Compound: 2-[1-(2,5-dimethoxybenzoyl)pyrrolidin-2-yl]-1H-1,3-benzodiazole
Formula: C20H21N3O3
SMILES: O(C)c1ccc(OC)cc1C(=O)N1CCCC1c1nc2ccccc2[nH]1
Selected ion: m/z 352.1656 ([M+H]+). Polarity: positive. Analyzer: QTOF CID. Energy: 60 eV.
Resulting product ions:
122.037 → 1.000
77.039 → 0.883 C6H5+
165.055 → 0.749 C9H9O3+
150.032 → 0.494
107.050 → 0.434 C7H7O+
156.069 → 0.414 C10H8N2+
107.013 → 0.385
92.026 → 0.336
171.092 → 0.264 C11H11N2+
94.042 → 0.187
79.018 → 0.166 C5H3O+
109.065 → 0.151 C7H9O+
